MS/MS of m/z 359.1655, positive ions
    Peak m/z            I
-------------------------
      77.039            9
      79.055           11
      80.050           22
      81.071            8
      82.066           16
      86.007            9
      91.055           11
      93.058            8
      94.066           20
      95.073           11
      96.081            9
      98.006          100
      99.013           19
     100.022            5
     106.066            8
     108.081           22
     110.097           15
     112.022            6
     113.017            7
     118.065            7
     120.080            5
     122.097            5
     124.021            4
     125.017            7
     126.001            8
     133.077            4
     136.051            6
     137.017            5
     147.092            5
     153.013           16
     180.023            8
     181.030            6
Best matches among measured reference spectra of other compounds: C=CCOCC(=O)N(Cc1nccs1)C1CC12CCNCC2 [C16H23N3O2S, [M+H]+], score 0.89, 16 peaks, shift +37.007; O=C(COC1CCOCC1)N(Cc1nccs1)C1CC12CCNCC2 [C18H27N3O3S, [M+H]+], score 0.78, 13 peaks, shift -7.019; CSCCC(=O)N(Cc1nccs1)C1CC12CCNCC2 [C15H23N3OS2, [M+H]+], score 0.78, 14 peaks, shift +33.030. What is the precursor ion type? [M+H]+. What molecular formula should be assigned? C17H22N6OS. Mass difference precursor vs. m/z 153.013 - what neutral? C11H18N4. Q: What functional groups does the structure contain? amide, secondary amine, piperidine, thiazole. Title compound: N-{6-azaspiro[2.5]octan-1-yl}-1-(prop-2-en-1-yl)-N-[(1,3-thiazol-2-yl)methyl]-1H-1,2,3-triazole-4-carboxamide. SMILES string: C=CCn1cc(C(=O)N(Cc2nccs2)C2CC23CCNCC3)nn1. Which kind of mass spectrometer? Bruker timsTOF Pro 2. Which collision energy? 60 eV. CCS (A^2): 186.7.
